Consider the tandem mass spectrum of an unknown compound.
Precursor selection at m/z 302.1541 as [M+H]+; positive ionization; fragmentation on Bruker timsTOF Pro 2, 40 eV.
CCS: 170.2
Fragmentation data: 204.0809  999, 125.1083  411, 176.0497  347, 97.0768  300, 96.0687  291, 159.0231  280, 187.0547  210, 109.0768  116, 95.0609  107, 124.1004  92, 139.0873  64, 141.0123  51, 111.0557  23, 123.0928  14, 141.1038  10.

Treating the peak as [M+H]+ leaves a neutral of 302.1541 - 1.0073 = 301.1468 Da.
Of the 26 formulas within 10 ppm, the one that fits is C13H23N3O3S (+2.7 ppm, RDBE 4).
Reading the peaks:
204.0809 C7H14N3O2S+, loss of C6H10O
187.0547 C7H11N2O2S+, loss of C6H13NO
125.1083 C7H13N2+, loss of C6H11NO3S
97.0768 C5H9N2+, loss of C8H15NO3S
96.0687 C5H8N2+, loss of C8H16NO3S
So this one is 1-ethyl-3,5-dimethyl-N-(4-methyloxan-4-yl)-1H-pyrazole-4-sulfonamide, C13H23N3O3S, with SMILES CCn1nc(C)c(S(=O)(=O)NC2(C)CCOCC2)c1C.
